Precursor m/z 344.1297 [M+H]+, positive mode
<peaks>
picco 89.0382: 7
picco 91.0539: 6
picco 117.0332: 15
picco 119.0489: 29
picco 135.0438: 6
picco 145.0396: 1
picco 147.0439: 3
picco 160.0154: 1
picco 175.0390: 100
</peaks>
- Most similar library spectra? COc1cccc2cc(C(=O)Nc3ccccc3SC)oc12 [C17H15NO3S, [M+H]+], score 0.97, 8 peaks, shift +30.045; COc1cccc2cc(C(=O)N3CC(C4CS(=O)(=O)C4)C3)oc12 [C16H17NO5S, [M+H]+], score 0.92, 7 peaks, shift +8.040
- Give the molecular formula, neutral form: C19H18FNO4
- Assign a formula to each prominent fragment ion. 175.0390 C10H7O3+, 119.0489 C8H7O+, 117.0332 C8H5O+
- Functional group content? amide; methoxy; benzene ring; furan; aryl fluoride
- Structure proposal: COc1cccc2cc(C(=O)NCC(OC)c3cccc(F)c3)oc12
- Instrument: Orbitrap ID-X
- Which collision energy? 60% (normalized)
